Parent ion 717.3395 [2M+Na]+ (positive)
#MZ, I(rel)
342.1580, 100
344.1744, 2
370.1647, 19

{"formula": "C20H21N5O", "precursor_ion": "C40H42N10NaO2+", "smiles": "C(=O)(Cc1ccc(-n2cnnn2)cc1)N(c1ccccc1)C1CCCC1", "instrument": "Bruker timsTOF Pro 2", "collision_energy": "40 eV", "ccs": "265.3"}
